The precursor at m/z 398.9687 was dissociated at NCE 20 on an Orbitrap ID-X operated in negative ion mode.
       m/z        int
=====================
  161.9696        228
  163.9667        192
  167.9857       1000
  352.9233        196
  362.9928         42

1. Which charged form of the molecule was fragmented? [M+Cl]-
2. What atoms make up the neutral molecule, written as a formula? C14H9Cl2F3N2O2
